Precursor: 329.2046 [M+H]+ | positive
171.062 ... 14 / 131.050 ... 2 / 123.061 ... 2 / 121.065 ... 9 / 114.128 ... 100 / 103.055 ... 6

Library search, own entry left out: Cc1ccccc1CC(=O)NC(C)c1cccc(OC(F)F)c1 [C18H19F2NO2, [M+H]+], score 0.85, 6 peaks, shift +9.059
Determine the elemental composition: C17H26F2N2O2
SMILES: CNC(CC(C)(C)C)C(=O)NC(C)c1cccc(OC(F)F)c1
Which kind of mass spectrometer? Bruker timsTOF Pro 2
Collision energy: 40 eV
Collision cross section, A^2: 181.6
